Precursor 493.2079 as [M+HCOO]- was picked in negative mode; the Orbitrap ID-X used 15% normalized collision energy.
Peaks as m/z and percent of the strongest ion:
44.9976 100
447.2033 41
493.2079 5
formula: C25H28N4O4
smiles: c1(=O)ccc(N2CCCC(C(=O)NCc3cccc(OC)c3)C2)nn1-c1ccc(OC)cc1
name: 1-[1-(4-METHOXYPHENYL)-6-OXO-1,6-DIHYDROPYRIDAZIN-3-YL]-N-[(3-METHOXYPHENYL)METHYL]PIPERIDINE-3-CARBOXAMIDE
